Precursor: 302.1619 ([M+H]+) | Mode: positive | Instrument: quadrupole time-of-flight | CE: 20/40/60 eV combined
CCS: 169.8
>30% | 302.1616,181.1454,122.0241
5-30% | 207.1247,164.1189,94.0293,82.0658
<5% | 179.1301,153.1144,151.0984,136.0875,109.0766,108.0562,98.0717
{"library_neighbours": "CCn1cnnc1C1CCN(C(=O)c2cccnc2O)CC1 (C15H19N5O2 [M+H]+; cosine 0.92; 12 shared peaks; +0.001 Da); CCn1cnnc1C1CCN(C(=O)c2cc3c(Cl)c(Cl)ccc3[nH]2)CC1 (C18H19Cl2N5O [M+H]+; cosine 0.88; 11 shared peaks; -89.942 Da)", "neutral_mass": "301.1539", "formula": "C15H19N5O2", "precursor_ion": "C15H20N5O2+", "fragments": "207.1247 C10H15N4O+, 181.1454 C9H17N4+, 122.0241 C6H4NO2+", "rdbe": "9", "smiles": "CCn1cnnc1C1CCN(C(=O)c2ccc(O)nc2)CC1", "name": "5-[4-(4-ethyl-4H-1,2,4-triazol-3-yl)piperidine-1-carbonyl]pyridin-2-ol"}
